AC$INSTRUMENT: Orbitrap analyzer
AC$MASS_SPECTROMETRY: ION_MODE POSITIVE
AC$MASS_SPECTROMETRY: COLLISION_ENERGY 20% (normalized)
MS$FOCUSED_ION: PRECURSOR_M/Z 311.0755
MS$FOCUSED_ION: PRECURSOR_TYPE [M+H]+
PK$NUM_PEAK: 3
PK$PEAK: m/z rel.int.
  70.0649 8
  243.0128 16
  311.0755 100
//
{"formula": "C14H19BrN2O", "diagnostic_ions": "70.0649 = pyrrolinium (proline/pyrrolidine immonium)", "groups": "tertiary amine; pyridine; pyrrolidine; aryl bromide", "smiles": "Brc1cnccc1OC1CCN(C2CCCC2)C1", "name": "3-bromo-4-[(1-cyclopentylpyrrolidin-3-yl)oxy]pyridine"}
